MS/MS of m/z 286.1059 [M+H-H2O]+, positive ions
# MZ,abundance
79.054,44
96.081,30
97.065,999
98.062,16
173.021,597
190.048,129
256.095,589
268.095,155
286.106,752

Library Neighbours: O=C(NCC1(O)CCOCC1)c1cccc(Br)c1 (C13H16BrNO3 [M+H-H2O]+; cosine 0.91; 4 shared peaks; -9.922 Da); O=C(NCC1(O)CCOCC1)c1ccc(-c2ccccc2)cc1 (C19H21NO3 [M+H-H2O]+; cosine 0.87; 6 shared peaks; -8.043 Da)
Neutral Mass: 303.1082
Formula: C14H16F3NO3
Precursor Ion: C14H15F3NO2+
Smiles: O=C(NCC1(O)CCOCC1)c1ccc(C(F)(F)F)cc1
Instrument: Bruker timsTOF Pro 2
Collision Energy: 20 eV
Ccs: 162.9
